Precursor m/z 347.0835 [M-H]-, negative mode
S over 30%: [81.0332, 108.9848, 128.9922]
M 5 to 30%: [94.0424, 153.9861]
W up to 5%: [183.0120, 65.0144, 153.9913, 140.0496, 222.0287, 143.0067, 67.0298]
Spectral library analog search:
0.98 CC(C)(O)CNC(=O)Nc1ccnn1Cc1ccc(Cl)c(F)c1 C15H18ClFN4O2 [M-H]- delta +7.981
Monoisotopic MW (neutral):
348.0902
Candidate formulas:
C15H14ClFN6O (+1.8 ppm), C8H16F3N6O4P (-4.3 ppm), C12H24Cl2FN2O2P (-8.3 ppm), C15H19ClF2N2OS (+9.5 ppm); 109 CHNOPSFCl formulas within 10 ppm
Which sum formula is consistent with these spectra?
C15H14ClFN6O
Peak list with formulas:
128.9922 C6H3ClF-, 108.9848 C6H2Cl-, 65.0144 C3HN2-
Lost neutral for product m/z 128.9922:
C9H10N6O
SMILES:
Cn1cc(NC(=O)Nc2ccnn2Cc2ccc(Cl)c(F)c2)cn1
Instrument:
Bruker timsTOF Pro 2
CE:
60 eV
CCS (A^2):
183.6
